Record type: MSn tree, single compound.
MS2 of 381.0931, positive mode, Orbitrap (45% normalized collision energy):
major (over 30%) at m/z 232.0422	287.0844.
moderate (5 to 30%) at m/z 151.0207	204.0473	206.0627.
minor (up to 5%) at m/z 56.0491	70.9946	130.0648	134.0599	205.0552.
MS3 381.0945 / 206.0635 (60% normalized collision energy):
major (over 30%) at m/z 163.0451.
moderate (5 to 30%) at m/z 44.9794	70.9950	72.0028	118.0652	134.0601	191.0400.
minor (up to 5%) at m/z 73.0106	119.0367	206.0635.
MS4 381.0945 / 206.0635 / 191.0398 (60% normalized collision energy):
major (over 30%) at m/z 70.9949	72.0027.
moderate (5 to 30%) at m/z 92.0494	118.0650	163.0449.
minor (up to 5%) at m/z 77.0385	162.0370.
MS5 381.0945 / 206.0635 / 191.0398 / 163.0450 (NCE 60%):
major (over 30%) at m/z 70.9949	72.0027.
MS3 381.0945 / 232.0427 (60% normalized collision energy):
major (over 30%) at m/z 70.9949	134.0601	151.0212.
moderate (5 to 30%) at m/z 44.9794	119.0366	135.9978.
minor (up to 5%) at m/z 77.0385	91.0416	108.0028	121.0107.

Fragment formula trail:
C17H21N2O4S2+, minus C6H9NO3S gives C11H12NOS+, minus CH3 gives C10H9NOS+, minus CO gives C9H9NS+
C17H21N2O4S2+, minus C5H11NO2S gives C12H10NO2S+
{"adduct": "[M+H]+", "formula": "C17H20N2O4S2", "class": "Organic acids and derivatives > Carboxylic acids and derivatives > Amino acids, peptides, and analogues", "smiles": "COc1cccc(-c2nc(C)c(C(=O)NC(CCSC)C(=O)O)s2)c1"}
